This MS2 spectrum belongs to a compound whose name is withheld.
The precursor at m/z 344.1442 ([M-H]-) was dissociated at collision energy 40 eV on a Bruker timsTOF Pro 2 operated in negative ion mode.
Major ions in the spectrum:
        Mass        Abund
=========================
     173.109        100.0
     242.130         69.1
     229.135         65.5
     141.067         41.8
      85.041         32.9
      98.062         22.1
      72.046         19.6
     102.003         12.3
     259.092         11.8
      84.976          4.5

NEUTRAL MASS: 345.1511
PRECURSOR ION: C18H22N3O2S-
FRAGMENTS: 259.092 C14H15N2OS-, 242.130 C14H16N3O-, 229.135 C14H17N2O-, 173.109 C11H13N2-, 141.067 C6H9N2O2-, 102.003 C3H4NOS-, 98.062 C5H8NO-, 72.046 C3H6NO-
FORMULA: C18H23N3O2S
RDBE: 9
GROUPS: amide, thioether, benzene ring, indole
SMILES: CCC(=O)N1CSCC1C(=O)NCCc1c[nH]c2cc(C)ccc12
